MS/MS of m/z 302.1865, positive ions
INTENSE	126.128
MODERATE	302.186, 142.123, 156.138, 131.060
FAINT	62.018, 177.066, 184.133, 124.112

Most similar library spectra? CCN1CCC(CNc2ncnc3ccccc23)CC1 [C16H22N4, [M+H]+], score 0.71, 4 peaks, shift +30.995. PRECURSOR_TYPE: [M+H]+. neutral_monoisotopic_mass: 301.1790. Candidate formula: C17H23N3O2. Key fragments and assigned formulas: 156.138 C9H18NO+, 142.123 C8H16NO+, 126.128 C8H16N+. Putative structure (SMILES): CCC1(CO)CCN(C(=O)Cn2cc3ccccc3n2)CC1. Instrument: Orbitrap ID-X. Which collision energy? NCE 30.
